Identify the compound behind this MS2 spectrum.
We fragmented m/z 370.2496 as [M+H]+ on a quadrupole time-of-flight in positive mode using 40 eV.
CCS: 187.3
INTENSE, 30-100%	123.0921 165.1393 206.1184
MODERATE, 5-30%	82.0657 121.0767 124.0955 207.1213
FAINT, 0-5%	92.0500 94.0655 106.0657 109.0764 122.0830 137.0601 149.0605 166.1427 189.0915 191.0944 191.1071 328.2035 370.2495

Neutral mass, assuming [M+H]+: 370.2496 - 1.0073 = 369.2423 Da.
10 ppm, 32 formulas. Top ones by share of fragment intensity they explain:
C19H32FN3O3 -1.2 ppm, 90%
C22H31N3O2 +1.9 ppm, 93%
C19H35N3O2S -7.2 ppm, 93%
Fragment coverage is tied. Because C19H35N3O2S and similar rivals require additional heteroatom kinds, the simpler C22H31N3O2 is chosen (+1.9 ppm; RDBE 9).
Which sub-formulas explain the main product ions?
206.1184 C12H16NO2+, loss of C10H16N2
165.1393 C10H17N2+, loss of C12H15NO2
123.0921 C7H11N2+, loss of C15H21NO2
121.0767 C7H9N2+, loss of C15H23NO2
82.0657 C5H8N+, loss of C17H24N2O2
Structural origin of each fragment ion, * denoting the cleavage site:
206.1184 *NC(c1ccc2c(c1)OCCO2)C(C)C
165.1393 *Cc1ccc(N(C)C(C)C)nc1
123.0921 *Cc1ccc(N(*)C)nc1
121.0767 *Cc1ccc(N(*)C)nc1
The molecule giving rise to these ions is CC(C)C(NCc1ccc(N(C)C(C)C)nc1)c1ccc2c(c1)OCCO2 (C22H31N3O2).
